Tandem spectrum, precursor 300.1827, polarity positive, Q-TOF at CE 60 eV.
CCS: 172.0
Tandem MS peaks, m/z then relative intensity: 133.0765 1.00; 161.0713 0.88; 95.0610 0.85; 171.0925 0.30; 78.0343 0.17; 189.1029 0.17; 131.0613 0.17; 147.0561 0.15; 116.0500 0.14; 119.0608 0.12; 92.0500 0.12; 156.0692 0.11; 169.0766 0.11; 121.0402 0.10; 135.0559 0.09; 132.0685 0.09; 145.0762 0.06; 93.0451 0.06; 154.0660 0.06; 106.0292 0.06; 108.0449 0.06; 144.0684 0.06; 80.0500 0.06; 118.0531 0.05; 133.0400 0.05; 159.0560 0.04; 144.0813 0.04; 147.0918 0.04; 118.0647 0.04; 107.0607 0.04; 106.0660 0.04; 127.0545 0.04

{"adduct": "[M+H]+", "neutral_mass": "299.1746", "formula": "C16H21N5O", "precursor_ion": "C16H22N5O+", "fragments": "161.0713 C9H9N2O+; 133.0765 C8H9N2+; 95.0610 C5H7N2+", "groups": "amide, pyridine, piperidine, pyrazole", "smiles": "CC(NC(=O)c1cccnc1N1CCCCC1)c1cn[nH]c1"}
